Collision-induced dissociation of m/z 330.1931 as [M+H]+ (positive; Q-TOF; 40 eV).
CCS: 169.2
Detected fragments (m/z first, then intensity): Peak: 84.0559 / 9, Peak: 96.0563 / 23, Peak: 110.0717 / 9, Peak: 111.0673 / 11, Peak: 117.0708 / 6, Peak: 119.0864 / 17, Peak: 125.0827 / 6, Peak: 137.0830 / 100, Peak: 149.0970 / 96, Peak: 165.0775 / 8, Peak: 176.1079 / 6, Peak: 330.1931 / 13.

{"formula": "C17H23N5O2", "groups": "amide, methoxy, secondary amine, benzene ring", "smiles": "COc1cc(CCNC(=O)C2Cn3c(C)nnc3CN2)ccc1C"}
